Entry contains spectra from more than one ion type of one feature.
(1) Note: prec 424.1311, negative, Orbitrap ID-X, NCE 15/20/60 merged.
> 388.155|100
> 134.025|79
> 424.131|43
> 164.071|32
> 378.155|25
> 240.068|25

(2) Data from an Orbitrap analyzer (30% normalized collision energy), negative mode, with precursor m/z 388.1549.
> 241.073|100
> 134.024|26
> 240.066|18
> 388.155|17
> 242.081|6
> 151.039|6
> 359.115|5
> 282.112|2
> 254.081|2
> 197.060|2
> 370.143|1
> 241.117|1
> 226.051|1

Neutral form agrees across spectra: 389.1617 from 424.1311 as [M+Cl]-; 389.1622 from 388.1549 as [M-H]-.
Best-fit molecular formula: C24H23NO4. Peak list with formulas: from the [M-H]- precursor, 359.115 C22H17NO4-; 242.081 C14H12NO3-; 241.073 C14H11NO3-; 240.066 C14H10NO3-; 134.024 C7H4NO2-. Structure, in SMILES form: c1cc(OC)cc(C(=O)Nc2cccc(OC(CC)C(=O)c3ccccc3)c2)c1.
